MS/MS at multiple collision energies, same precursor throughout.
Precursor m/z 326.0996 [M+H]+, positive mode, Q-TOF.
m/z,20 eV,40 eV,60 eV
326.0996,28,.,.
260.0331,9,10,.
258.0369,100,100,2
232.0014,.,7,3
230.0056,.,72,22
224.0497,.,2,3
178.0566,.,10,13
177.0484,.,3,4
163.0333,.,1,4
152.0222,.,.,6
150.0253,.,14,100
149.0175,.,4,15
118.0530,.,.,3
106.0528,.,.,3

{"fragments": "258.0369 C9H12N3O2S2+; 230.0056 C7H8N3O2S2+; 178.0566 C9H10N2S+", "formula": "C14H19N3O2S2", "smiles": "CCn1c(SC2CCCC2)nc2cc(S(N)(=O)=O)ccc21"}
